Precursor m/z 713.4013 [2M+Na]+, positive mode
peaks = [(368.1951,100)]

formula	C19H27N3O3
precursor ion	C38H54N6NaO6+
instrument	Bruker timsTOF Pro 2
collision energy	40 eV
ccs	270.2
